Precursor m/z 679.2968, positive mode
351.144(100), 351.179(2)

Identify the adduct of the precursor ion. [2M+Na]+. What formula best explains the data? C17H20N4O3. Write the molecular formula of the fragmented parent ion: C34H40N8NaO6+. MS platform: Bruker timsTOF Pro 2. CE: 40 eV. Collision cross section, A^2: 251.9.
